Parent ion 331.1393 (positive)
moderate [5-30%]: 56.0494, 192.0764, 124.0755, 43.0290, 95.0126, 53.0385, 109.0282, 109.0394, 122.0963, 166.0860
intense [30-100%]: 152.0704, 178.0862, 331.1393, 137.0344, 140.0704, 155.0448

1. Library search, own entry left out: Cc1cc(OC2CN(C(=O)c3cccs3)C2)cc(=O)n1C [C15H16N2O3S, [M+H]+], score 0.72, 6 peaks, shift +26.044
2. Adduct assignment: [M+H]+
3. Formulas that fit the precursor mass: C16H26O3S2 (-0.9 ppm), C15H22O8 (+1.7 ppm), C17H19FN4S (+1.7 ppm), C16H18N4O4 (-2.4 ppm); 26 CHNOPSFCl formulas within 5 ppm
4. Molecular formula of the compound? C16H18N4O4
5. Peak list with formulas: 178.0862 C10H12NO2+; 152.0704 C8H10NO2+; 137.0344 C6H5N2O2+
6. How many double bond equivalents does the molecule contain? 10
7. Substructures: amide, pyridine
8. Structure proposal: Cc1cc(OC2CN(C(=O)c3ccc(=O)n(C)n3)C2)cc(=O)n1C
9. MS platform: Orbitrap ID-X, MSn scans merged into one pseudo-MS2
10. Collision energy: merged NCE 20/30/40/60
